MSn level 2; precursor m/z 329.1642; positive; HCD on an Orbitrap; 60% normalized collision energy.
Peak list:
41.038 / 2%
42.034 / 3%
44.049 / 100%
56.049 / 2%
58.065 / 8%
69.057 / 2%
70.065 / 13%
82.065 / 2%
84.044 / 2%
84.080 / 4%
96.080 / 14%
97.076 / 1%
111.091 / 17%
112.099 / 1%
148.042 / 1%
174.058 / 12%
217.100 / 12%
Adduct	[M+H]+
Neutral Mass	328.1569
Candidate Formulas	C14H24N4O3S (0.0 ppm), C11H25FN4O4S (-3.4 ppm), C16H25ClF4 (-3.6 ppm), C9H19F3N8O2 (-4.2 ppm); 19 CHNOPSFCl formulas within 5 ppm
Formula	C14H24N4O3S
Fragments	111.091 C6H11N2+, 96.080 C6H10N+, 44.049 C2H6N+
Diagnostic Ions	84.080 = tetrahydropyridinium (piperidine type)
Smiles	CC(C)c1noc(CN2CCC(NS(=O)(=O)C3CC3)CC2)n1
